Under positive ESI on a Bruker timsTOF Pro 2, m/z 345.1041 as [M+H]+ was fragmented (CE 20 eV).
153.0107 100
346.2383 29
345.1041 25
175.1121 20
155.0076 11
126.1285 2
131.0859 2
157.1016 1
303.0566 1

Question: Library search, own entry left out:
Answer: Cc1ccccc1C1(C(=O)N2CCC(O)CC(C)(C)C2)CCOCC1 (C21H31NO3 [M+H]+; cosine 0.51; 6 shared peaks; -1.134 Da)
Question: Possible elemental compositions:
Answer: C14H18F5O2P (+1.1 ppm), C15H21ClN2O3S (+2.0 ppm), C16H19F2O4P (-6.0 ppm), C10H15F3N4O6 (+7.1 ppm), C9H19F2N6O2PS (-8.0 ppm); 97 CHNOPSFCl formulas within 10 ppm
Question: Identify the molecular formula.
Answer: C15H21ClN2O3S
Question: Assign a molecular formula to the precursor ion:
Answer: C15H22ClN2O3S+
Question: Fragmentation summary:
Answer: 153.0107 C8H6ClO+
Question: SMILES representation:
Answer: c1(C(=O)N2CCC(S(=O)(=O)NC(C)C)C2)ccc(C)cc1Cl
